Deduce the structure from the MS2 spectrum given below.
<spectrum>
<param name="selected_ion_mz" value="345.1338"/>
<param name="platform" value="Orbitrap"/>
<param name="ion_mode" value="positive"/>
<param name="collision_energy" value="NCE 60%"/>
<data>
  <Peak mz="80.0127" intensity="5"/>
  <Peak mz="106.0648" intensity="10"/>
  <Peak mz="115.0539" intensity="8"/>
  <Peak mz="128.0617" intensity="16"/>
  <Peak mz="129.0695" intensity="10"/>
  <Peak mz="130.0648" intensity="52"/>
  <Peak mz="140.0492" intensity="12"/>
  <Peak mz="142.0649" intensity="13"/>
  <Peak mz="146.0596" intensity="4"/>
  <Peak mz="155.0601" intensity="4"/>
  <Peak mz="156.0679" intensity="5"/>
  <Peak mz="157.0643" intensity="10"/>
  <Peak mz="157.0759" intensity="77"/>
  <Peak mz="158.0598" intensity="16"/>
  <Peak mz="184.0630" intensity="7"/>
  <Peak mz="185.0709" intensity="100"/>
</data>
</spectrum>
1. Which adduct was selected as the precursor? [M+H]+
2. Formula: C20H16N4O2
3. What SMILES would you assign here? Cc1cccc(-c2noc(Cn3nc(-c4ccccc4)ccc3=O)n2)c1
